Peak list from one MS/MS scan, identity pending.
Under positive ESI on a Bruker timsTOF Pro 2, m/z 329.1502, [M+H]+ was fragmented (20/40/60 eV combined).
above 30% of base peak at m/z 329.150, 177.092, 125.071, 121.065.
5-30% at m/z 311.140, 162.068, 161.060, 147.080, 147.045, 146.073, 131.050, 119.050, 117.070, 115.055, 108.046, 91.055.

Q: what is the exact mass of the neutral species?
328.1423
Determine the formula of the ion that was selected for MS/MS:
C18H21N2O4+
Assigned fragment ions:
177.092 C11H13O2+, 162.068 C10H10O2+, 146.073 C10H10O+, 125.071 C6H9N2O+, 121.065 C8H9O+, 115.055 C9H7+, 108.046 C6H6NO+, 91.055 C7H7+
Annotation, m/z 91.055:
C7H7+
Loss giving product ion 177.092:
C7H8N2O2
What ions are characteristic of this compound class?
91.055 = benzyl/tropylium
Determine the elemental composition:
C18H20N2O4
What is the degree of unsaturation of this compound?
10
Substructures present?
amide; methoxy; benzene ring; pyridine
Report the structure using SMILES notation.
COc1ccc(OC)c(C2CC2C(=O)NCc2cc(=O)cc[nH]2)c1
